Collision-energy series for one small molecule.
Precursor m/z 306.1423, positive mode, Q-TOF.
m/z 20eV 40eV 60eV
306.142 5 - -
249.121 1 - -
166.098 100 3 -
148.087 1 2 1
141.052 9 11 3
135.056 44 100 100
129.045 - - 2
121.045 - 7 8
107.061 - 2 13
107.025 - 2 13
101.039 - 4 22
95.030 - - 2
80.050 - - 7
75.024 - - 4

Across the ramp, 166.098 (C8H12N3O+) is the base peak at the low end and 135.056 (C7H7N2O+) at the high end.
Question: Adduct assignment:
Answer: [M+H]+
Question: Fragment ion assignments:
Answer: 166.098 C8H12N3O+; 141.052 C8H7F2+; 135.056 C7H7N2O+; 107.061 C6H7N2+; 107.025 C5H3N2O+
Question: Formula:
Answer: C16H17F2N3O
Question: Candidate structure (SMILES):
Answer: CC(c1cc(F)ccc1F)N(C)C(=O)c1cn2c(n1)CCC2
Question: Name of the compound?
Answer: N-[1-(2,5-difluorophenyl)ethyl]-N-methyl-5H,6H,7H-pyrrolo[1,2-a]imidazole-2-carboxamide
